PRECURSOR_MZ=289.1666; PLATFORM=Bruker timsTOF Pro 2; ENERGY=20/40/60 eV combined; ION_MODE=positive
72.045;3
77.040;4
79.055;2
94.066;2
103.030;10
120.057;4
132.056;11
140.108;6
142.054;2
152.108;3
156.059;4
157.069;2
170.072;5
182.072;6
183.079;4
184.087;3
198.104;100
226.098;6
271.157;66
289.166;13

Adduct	[M+H]+
Formula	C15H20N4O2
Smiles	CN(C)C(=O)CC1(O)CCCN(c2cccc(C#N)n2)C1
